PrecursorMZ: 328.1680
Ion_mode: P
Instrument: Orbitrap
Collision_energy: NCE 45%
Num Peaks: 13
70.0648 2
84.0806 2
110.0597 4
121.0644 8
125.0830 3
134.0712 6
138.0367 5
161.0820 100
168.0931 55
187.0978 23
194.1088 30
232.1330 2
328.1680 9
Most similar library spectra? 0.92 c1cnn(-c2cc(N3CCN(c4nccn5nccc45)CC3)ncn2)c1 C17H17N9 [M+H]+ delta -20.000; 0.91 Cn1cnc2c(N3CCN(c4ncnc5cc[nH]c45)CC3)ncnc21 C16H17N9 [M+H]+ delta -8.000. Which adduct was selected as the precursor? [M+H]+. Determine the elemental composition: C16H18FN7. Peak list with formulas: 194.1088 C10H13FN3+; 168.0931 C8H11FN3+; 161.0820 C8H9N4+. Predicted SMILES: CCc1ncnc(N2CCN(c3ncnc4cc[nH]c34)CC2)c1F.
